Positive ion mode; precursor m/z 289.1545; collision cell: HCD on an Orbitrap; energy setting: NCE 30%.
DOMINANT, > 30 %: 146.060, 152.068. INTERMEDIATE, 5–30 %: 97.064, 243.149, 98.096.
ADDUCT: [M+H]+
CANDIDATE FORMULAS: C14H22F2N2S (+0.2 ppm), C16H20N2O3 (-0.6 ppm), C8H22ClFN6O2 (-1.6 ppm), C9H20N8OS (-3.0 ppm), C11H23F3N2OS (-3.8 ppm); 13 CHNOPSFCl formulas within 5 ppm
FORMULA: C16H20N2O3
FRAGMENTS: 243.149 C15H19N2O+; 146.060 C9H8NO+; 98.096 C6H12N+; 97.064 C6H9O+
